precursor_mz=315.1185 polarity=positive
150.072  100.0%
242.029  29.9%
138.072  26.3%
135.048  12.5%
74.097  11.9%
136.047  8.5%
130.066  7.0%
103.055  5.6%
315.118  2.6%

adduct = [M+H]+
neutral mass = 314.1100
candidate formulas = C15H23O3PS (+2.1 ppm), C14H19FN2O3S (+3.8 ppm), C16H17F3O3 (-5.6 ppm), C15H20FO4P (+9.2 ppm); 53 CHNOPSFCl formulas within 10 ppm
formula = C14H19FN2O3S
precursor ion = C14H20FN2O3S+
fragments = 242.029 C10H9FNO3S+; 150.072 C9H9FN+; 138.072 C8H9FN+; 135.048 C5H11O2S+; 130.066 C9H8N+; 74.097 C4H12N+
neutral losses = C4H11N (diethylamine) to 242.029
smiles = CCN(CC)S(=O)(=O)CC(=O)N1CCc2cccc(F)c21
instrument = Bruker timsTOF Pro 2
collision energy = 20/40/60 eV combined
